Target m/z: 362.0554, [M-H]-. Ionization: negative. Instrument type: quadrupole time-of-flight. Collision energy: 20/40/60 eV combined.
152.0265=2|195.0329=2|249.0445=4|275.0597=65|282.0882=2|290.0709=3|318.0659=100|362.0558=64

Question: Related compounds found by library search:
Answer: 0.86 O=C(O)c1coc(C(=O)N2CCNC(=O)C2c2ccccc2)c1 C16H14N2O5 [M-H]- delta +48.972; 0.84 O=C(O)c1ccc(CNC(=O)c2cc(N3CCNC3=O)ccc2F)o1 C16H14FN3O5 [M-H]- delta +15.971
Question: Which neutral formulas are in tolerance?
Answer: C16H14ClN3O5 (+1.3 ppm), C13H15ClFN3O6 (-1.8 ppm), C17H10ClN7O (-2.4 ppm), C17H9N5O5 (+6.4 ppm), C12H20Cl2FNO6 (-6.9 ppm); 122 CHNOPSFCl formulas within 10 ppm
Question: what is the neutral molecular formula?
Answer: C16H14ClN3O5
Question: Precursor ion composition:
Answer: C16H13ClN3O5-
Question: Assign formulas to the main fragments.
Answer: 318.0659 C15H13ClN3O3-, 290.0709 C14H13ClN3O2-, 275.0597 C14H12ClN2O2-, 249.0445 C12H10ClN2O2-
Question: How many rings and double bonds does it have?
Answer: 11
Question: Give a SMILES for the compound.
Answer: O=C(NCc1ccc(C(=O)O)o1)c1ccc(Cl)c(N2CCNC2=O)c1
